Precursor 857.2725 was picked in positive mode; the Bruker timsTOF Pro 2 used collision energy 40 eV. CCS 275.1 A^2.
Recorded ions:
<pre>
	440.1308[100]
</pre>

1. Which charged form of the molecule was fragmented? [2M+Na]+
2. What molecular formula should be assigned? C20H18F3N5O2
